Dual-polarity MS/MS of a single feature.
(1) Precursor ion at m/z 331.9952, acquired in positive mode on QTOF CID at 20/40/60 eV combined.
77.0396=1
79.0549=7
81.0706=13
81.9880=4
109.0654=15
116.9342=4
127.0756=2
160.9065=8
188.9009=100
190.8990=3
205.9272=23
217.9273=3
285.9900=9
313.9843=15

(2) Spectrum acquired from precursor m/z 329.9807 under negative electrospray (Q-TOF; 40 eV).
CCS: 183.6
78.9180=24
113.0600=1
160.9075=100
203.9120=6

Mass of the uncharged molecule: 330.9879 from 331.9952 as [M+H]+, 330.9880 from 329.9807 as [M-H]-.
{"formula": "C12H14BrNO3S", "fragments": "from the [M-H]- precursor, 203.9120 C5H3BrNOS-; 160.9075 C4H2BrS-; 78.9180 Br-", "smiles": "C1(CC(CNC(=O)c2cc(Br)cs2)C(=O)O)CC1"}
